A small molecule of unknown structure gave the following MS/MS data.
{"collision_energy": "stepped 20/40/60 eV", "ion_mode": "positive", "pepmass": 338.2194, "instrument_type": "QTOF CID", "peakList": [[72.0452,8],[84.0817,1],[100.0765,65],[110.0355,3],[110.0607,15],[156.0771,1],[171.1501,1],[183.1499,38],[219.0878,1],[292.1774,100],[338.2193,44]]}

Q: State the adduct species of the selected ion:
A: [M+H]+
Q: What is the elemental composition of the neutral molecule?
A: C16H27N5O3
Q: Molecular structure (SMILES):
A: CCOC(=O)c1ncn(C2CCN(C(=O)N(CC)CC)CC2)c1N
Q: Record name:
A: ethyl 5-amino-1-[1-(diethylcarbamoyl)piperidin-4-yl]-1H-imidazole-4-carboxylate
